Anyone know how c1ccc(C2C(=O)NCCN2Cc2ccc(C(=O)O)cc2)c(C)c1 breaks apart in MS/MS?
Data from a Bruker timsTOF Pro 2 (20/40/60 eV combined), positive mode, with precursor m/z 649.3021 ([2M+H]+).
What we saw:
- DOMINANT [over 30%]: 297.1606 [C18H21N2O2+] / 325.1551 [C19H21N2O3+]
- INTERMEDIATE [5 to 30%]: 105.0702 [C8H9+] / 135.0445 [C8H7O2+] / 178.0852 [C10H12NO2+] / 254.1168 [C16H16NO2+] / 317.0910
- MINOR [up to 5%]: 85.0399 [C3H5N2O+] / 175.0883 [C10H11N2O+]
